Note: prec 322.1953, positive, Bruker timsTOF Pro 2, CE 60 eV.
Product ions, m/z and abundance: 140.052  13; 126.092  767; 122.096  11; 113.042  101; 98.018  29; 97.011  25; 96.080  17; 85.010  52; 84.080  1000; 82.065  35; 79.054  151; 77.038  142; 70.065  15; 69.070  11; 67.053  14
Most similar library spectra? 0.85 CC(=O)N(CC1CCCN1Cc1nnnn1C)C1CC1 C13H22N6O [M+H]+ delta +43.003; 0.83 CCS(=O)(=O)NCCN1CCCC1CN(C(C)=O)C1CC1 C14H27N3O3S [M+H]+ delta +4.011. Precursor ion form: [M+H]+. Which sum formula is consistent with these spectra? C17H27N3OS. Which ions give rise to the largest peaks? 126.092 C7H12NO+; 84.080 C5H10N+; 82.065 C5H8N+; 79.054 C6H7+; 77.038 C6H5+. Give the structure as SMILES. c1nc(CN2CCCC2CN(C(C)=O)C2CC2)sc1C(C)C.
